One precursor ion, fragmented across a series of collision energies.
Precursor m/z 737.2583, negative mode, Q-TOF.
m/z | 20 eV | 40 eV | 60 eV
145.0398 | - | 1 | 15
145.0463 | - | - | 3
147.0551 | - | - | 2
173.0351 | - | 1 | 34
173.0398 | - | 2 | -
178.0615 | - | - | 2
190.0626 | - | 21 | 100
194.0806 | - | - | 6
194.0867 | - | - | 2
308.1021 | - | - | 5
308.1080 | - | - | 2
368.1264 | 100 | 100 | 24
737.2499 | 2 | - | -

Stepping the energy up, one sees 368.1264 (C19H18N3O5-) lose its lead to 190.0626 (C9H8N3O2-).
Q: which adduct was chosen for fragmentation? [2M-H]-
Which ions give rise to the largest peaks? 368.1264 C19H18N3O5-, 190.0626 C9H8N3O2-, 173.0351 C9H5N2O2-, 145.0398 C8H5N2O-
Best-fit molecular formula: C19H19N3O5
Structure, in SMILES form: COc1ccc(C(CC(=O)O)NC(=O)Cn2c(=O)[nH]c3ccccc32)cc1
